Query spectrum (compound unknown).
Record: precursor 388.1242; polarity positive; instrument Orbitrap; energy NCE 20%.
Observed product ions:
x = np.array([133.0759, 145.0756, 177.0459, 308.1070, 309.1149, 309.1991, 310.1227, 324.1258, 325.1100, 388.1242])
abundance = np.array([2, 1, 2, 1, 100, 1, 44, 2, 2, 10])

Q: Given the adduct [M+H]+, what is the neutral mass? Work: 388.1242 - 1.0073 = 387.1169 Da.
Of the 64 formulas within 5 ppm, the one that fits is C18H18FN5O2S (+1.0 ppm, RDBE 12).
Breaking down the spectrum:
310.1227 C17H15FN4O+, loss of CH4NOS
309.1149 C17H14FN4O+, loss of CH5NOS
The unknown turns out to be Atuveciclib; its formula is C18H18FN5O2S and its SMILES is COc1cc(F)ccc1-c1ncnc(Nc2cccc(CS(C)(=N)=O)c2)n1.
